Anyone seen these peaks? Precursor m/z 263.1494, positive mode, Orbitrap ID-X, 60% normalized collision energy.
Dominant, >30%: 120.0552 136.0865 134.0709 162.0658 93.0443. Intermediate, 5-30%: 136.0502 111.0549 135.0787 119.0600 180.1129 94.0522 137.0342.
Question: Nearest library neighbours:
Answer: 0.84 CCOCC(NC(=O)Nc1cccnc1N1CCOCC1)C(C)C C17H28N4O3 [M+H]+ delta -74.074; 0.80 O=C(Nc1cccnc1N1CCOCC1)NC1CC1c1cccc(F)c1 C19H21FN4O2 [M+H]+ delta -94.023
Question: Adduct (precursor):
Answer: [M+H]+
Question: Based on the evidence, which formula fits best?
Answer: C13H18N4O2
Question: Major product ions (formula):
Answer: 136.0865 C7H10N3+, 134.0709 C7H8N3+, 120.0552 C6H6N3+
Question: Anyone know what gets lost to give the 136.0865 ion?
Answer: C6H9NO2
Question: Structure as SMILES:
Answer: O=C(Nc1cccnc1N1CCOCC1)NC1CC1
